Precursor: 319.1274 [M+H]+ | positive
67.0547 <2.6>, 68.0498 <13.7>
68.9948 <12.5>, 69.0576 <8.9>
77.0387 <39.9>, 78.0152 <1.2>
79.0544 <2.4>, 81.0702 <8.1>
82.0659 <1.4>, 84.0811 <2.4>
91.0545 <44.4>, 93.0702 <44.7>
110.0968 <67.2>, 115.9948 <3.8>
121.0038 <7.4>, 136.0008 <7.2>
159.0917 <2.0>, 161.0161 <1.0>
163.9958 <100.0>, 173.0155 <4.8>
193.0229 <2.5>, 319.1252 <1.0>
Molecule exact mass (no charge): 318.1191. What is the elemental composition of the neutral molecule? C14H17F3N2O3. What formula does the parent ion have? C14H18F3N2O3+. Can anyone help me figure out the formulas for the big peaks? 163.9958 C5HF3NO2+; 110.0968 C7H12N+; 93.0702 C7H9+; 91.0545 C7H7+; 77.0387 C6H5+. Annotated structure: CCOC1CC2(CCN(C(=O)c3conc3C(F)(F)F)C2)C1. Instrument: Bruker timsTOF Pro 2. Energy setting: 40 eV. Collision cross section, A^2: 169.3.
